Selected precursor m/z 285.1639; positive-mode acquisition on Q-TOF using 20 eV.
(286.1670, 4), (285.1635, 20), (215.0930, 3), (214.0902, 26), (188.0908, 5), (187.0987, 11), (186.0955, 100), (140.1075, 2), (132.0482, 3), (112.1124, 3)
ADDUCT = [M+H]+
FORMULA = C14H24N2O2S
PRECURSOR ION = C14H25N2O2S+
FRAGMENTS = 214.0902 C10H16NO2S+; 186.0955 C9H16NOS+
GROUPS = amide, thioether
NAME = N-cyclobutyl-2-{[(cyclobutylcarbamoyl)methyl]sulfanyl}-2-methylpropanamide
SMILES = C1CC(NC(=O)C(C)(C)SCC(=O)NC2CCC2)C1
